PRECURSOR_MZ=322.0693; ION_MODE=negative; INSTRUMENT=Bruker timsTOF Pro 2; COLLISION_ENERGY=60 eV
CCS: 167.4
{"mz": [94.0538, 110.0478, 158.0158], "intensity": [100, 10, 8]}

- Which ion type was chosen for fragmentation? [M-H]-
- Anyone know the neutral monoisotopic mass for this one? 323.0762
- What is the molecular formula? C14H17N3O2S2
- Resolved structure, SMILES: Cc1n[nH]c(C)c1S(=O)(=O)N1c2ccccc2SCC1C
